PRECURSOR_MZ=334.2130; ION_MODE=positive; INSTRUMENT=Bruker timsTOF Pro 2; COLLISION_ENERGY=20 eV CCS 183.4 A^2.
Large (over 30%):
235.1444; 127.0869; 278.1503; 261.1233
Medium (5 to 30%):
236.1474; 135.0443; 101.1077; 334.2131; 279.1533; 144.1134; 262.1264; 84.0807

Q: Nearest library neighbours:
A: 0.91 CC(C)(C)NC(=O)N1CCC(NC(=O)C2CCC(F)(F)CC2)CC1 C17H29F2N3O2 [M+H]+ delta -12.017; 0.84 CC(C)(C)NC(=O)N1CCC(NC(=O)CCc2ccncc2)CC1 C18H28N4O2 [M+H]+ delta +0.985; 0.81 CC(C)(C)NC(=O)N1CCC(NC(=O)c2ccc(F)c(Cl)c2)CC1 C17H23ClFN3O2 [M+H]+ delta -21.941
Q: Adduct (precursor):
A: [M+H]+
Q: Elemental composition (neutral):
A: C18H27N3O3
Q: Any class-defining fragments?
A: 84.0807 = tetrahydropyridinium (piperidine type)
Q: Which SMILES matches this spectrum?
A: Cc1cccc(C(=O)NC2CCN(C(=O)NC(C)(C)C)CC2)c1O
